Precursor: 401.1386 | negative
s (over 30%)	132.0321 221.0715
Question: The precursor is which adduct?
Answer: [M+Cl]-
Question: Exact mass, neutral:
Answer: 366.1692
Question: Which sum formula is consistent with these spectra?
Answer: C20H22N4O3
Question: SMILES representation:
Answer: O=C(NCc1ccccc1)Nc1ccc2onc(CN3CCOCC3)c2c1
Question: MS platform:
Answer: Orbitrap ID-X
Question: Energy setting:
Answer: 60% (normalized)
